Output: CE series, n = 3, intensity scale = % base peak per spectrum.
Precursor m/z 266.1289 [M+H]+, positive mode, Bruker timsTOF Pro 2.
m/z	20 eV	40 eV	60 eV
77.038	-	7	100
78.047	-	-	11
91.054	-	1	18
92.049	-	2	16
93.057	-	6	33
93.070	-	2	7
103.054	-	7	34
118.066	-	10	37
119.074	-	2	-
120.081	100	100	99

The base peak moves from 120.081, C8H10N+, at the lowest energy to 77.038, C6H5+, at the highest.
{"fragments": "120.081 C8H10N+, 118.066 C8H8N+, 103.054 C8H7+, 93.057 C6H7N+, 92.049 C6H6N+, 91.054 C7H7+, 78.047 C6H6+, 77.038 C6H5+", "formula": "C16H15N3O", "smiles": "CC(Nc1ccccc1)C(=O)Nc1cccc(C#N)c1", "name": "N-(3-cyanophenyl)-2-(phenylamino)propanamide"}
